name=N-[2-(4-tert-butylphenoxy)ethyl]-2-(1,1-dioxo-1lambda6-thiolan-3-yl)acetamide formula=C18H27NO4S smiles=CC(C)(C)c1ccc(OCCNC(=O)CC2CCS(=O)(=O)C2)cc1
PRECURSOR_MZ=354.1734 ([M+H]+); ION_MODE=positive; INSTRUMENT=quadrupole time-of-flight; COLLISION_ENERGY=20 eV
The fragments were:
BEGIN PEAKS
138.090=4,
204.069=100,
206.064=4,
298.112=84,
299.111=12,
299.123=2,
354.174=14
END PEAKS
